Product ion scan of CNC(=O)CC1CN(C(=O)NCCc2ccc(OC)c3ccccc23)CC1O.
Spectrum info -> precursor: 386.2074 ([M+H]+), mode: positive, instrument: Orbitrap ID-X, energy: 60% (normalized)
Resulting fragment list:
++ [5-30%] at m/z 58.028, 74.060, 98.060, 128.070, 185.095.
+++ [above 30% of base peak] at m/z 68.049, 82.065, 110.060.
